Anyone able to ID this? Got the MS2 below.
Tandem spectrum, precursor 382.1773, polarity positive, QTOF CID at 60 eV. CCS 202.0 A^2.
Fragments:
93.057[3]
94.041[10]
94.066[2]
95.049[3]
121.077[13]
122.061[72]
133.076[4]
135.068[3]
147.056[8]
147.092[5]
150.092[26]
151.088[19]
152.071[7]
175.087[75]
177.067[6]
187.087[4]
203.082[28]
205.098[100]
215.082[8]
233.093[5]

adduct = [M+H]+
neutral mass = 381.1689
formula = C21H23N3O4
smiles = c1cc(OCC)ccc1N1CC(C(=O)Nc2cnc3c(c2)COCC3)CC1=O
